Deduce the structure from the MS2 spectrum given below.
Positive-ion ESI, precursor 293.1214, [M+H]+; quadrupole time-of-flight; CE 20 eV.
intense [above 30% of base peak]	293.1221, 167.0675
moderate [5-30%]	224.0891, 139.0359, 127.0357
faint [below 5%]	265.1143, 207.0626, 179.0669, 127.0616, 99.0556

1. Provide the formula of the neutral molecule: C14H14F2N4O
2. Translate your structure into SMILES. O=C(Cn1ccnn1)NCC1(c2ccc(F)cc2F)CC1
